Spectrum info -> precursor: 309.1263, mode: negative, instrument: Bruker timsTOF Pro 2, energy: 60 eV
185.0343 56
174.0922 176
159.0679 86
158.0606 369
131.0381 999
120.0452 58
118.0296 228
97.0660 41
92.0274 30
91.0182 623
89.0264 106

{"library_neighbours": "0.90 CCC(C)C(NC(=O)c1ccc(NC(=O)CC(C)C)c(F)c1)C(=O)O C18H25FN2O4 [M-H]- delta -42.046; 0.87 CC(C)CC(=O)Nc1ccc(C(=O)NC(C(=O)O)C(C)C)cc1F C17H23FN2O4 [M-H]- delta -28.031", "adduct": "[M-H]-", "formula": "C15H19FN2O4", "precursor_ion": "C15H18FN2O4-", "fragments": "158.0606 C10H8NO-; 131.0381 C8H5NO-; 118.0296 C7H4NO-", "groups": "carboxylic acid, amide, benzene ring, aryl fluoride", "name": "(2S)-2-{[3-fluoro-4-(3-methylbutanamido)phenyl]formamido}propanoic acid", "smiles": "CC(C)CC(=O)Nc1ccc(C(=O)NC(C)C(=O)O)cc1F"}
